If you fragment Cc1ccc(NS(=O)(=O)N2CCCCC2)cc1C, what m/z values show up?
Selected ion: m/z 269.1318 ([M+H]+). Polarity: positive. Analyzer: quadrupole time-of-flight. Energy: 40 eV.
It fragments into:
77.039	270	C6H5+
84.081	52	C5H10N+
91.055	269	C7H7+
92.049	21
93.070	487	C7H9+
103.055	38	C8H7+
106.065	37	C7H8N+
120.081	999	C8H10N+
